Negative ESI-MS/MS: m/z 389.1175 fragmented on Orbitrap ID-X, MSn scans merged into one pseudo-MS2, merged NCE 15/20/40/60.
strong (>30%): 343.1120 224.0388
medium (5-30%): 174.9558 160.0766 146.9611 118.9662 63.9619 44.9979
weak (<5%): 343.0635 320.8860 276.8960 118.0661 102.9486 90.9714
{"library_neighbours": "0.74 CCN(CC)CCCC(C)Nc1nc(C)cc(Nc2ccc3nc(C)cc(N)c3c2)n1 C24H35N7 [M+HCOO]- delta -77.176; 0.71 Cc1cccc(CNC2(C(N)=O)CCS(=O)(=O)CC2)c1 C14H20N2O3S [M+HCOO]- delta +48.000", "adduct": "[M+HCOO]-", "neutral_mass": "344.1195", "candidate_formulas": "C18H20N2O3S (-0.5 ppm), C11H20N8OS2 (-2.5 ppm), C12H23Cl2FN4O2 (+3.2 ppm), C18H23ClF2S (+4.6 ppm); 39 CHNOPSFCl formulas within 5 ppm", "formula": "C18H20N2O3S", "smiles": "CC(=O)N1CCc2cc(S(=O)(=O)NC(C)c3ccccc3)ccc21", "name": "1-acetyl-N-(1-phenylethyl)-5-indolinesulfonamide"}
